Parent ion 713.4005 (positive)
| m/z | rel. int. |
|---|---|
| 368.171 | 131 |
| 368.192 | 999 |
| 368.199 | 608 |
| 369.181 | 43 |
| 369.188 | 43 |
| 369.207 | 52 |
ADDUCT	[2M+Na]+
FORMULA	C19H27N3O3
INSTRUMENT	Bruker timsTOF Pro 2
COLLISION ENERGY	40 eV
CCS	265.8
